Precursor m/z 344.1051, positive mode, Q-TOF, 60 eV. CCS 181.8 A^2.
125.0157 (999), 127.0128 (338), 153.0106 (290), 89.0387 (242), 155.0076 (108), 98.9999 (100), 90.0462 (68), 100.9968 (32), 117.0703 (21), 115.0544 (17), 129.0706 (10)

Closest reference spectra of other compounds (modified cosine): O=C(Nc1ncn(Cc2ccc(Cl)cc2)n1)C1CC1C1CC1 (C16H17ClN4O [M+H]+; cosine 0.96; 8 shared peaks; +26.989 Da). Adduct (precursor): [M+H]+. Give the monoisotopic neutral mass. 343.0975. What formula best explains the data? C19H18ClNO3. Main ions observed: 153.0106 C8H6ClO+, 125.0157 C7H6Cl+, 90.0462 C7H6+, 89.0387 C7H5+. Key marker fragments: 125.0157 = chlorobenzyl. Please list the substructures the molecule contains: carboxylic acid, amide, benzene ring, pyrrolidine, aryl chloride. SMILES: c1ccc(C2(C(=O)O)CCN(C(=O)c3ccc(C)c(Cl)c3)C2)cc1. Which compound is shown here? 1-(3-chloro-4-methylbenzoyl)-3-phenylpyrrolidine-3-carboxylic acid.
